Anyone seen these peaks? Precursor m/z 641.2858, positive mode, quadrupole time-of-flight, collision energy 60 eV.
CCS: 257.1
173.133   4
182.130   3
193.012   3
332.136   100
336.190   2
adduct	[2M+Na]+
formula	C18H19N3O2
fragments	332.136 C18H19N3NaO2+
smiles	N#Cc1cc(C(=O)N2CCC(c3ccccc3)C(CO)C2)c[nH]1
